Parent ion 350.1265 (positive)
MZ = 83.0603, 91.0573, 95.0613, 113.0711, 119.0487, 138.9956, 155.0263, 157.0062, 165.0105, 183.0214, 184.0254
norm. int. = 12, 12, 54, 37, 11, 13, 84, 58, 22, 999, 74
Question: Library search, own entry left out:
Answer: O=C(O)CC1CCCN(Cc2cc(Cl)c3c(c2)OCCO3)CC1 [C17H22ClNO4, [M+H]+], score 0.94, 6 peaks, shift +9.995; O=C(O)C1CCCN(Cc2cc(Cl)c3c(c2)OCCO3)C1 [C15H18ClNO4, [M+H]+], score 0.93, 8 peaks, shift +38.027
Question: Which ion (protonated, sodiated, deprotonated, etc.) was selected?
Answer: [M+H]+
Question: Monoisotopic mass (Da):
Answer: 349.1193
Question: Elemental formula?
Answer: C17H20ClN3O3
Question: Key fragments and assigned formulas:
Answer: 183.0214 C9H8ClO2+, 157.0062 C7H6ClO2+, 155.0263 C8H8ClO+, 113.0711 C5H9N2O+, 95.0613 C5H7N2+
Question: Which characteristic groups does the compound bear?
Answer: secondary amine; benzene ring; pyrazole; aryl chloride
Question: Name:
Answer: (2S,3S)-N-[(8-chloro-2,3-dihydro-1,4-benzodioxin-6-yl)methyl]-2-(1-methyl-1H-pyrazol-5-yl)oxolan-3-amine
Question: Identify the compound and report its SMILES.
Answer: C1(c2ccnn2C)OCCC1NCc1cc(Cl)c2c(c1)OCCO2
Question: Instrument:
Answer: Bruker timsTOF Pro 2
Question: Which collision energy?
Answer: 40 eV
Question: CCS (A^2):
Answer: 200.3
